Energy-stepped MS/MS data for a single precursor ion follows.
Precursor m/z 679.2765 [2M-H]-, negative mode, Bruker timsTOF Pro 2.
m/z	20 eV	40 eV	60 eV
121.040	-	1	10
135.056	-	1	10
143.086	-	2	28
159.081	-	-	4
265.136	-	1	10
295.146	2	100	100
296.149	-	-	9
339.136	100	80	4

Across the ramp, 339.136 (C19H19N2O4-) is the base peak at the low end and 295.146 (C18H19N2O2-) at the high end.
formula: C19H20N2O4
smiles: COc1ccc2c(c1)CCCC2CNC(=O)c1cccc(C(=O)O)n1
